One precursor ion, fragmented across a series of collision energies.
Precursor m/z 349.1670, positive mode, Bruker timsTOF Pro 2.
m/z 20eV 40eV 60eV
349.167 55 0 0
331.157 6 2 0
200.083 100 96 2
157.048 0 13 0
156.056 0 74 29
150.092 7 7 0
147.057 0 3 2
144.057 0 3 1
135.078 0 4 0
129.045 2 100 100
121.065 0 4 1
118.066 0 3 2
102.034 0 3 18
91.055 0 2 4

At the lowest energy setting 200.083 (C11H10N3O+) is the base peak; at the highest, 129.045 (C8H5N2+) is.
Q: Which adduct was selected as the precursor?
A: [M+H]+
Q: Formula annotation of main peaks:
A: 200.083 C11H10N3O+, 156.056 C9H6N3+, 129.045 C8H5N2+, 102.034 C7H4N+
Q: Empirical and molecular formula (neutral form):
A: C20H20N4O2
Q: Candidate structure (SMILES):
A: COc1ccccc1C1CN(C(=O)c2cnc3ccccc3n2)CCN1
